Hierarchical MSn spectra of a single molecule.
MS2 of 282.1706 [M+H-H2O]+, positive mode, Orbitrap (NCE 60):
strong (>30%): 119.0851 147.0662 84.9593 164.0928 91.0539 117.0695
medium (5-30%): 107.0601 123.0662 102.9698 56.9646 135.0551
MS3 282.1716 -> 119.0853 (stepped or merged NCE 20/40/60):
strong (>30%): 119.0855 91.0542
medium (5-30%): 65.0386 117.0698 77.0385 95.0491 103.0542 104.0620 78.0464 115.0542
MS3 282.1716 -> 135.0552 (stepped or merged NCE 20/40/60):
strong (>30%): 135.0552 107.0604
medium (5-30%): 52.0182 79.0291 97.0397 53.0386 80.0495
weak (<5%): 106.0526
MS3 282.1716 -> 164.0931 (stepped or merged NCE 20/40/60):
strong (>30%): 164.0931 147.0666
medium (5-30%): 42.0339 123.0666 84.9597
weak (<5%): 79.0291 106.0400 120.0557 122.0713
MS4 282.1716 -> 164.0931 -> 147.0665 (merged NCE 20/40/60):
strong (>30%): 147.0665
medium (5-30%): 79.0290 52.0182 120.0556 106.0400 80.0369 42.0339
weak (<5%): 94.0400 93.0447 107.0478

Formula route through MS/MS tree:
C16H20N5+ -(C9H10)-> C7H10N5+ -(H3N)-> C7H7N4+
Which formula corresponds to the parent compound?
C16H21N5O
Putative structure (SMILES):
Cn1ccc(-c2[nH]ncc2C(=O)NC2CC23CCCCC3)n1
